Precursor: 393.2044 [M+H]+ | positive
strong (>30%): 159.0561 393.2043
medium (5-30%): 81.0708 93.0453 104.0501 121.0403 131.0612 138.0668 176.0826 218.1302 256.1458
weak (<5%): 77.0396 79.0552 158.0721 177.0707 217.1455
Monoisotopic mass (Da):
392.1961
Neutral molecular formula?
C21H24N6O2
Product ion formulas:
218.1302 C12H16N3O+, 176.0826 C9H10N3O+, 159.0561 C9H7N2O+, 138.0668 C6H8N3O+, 131.0612 C8H7N2+, 121.0403 C6H5N2O+, 93.0453 C5H5N2+, 81.0708 C6H9+
Write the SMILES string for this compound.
Cc1ccc2nc(C(=O)NC3CCCCC3NC(=O)c3cnc(C)cn3)cn2c1
Name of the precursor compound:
rac-5-methyl-N-[(1R,2R)-2-{6-methylimidazo[1,2-a]pyridine-2-amido}cyclohexyl]pyrazine-2-carboxamide
MS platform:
Bruker timsTOF Pro 2
CE:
stepped 20/40/60 eV
CCS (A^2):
200.2
